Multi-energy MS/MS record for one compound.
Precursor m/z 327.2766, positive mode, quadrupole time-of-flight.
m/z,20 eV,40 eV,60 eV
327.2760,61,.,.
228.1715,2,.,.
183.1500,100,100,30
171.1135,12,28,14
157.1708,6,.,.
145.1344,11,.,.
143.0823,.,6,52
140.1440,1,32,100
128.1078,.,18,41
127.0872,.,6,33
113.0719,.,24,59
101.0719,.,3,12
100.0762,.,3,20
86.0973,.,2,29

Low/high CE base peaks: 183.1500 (C10H19N2O+) / 140.1440 (C9H18N+).
Adduct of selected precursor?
[M+H]+
Major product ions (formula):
183.1500 C10H19N2O+; 171.1135 C8H15N2O2+; 145.1344 C7H17N2O+; 143.0823 C6H11N2O2+; 140.1440 C9H18N+; 128.1078 C7H14NO+; 127.0872 C6H11N2O+; 113.0719 C5H9N2O+
Suggest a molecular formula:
C17H34N4O2
Q: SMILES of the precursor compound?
C1CCCN(CC(C)NC(=O)NCCN2CCCOCC2)CC1
